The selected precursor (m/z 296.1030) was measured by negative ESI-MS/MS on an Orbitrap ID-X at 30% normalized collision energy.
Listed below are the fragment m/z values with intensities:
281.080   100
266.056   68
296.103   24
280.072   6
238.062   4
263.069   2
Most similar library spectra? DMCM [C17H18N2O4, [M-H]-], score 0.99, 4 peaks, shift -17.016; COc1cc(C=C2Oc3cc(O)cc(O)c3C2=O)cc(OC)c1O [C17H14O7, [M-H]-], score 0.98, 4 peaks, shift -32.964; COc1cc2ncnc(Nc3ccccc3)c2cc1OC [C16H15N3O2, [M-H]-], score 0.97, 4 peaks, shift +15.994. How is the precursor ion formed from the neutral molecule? [M-H]-. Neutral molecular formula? C16H15N3O3. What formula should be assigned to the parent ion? C16H14N3O3-. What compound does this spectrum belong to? JANEX-1. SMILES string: COc1cc2ncnc(Nc3ccc(O)cc3)c2cc1OC.
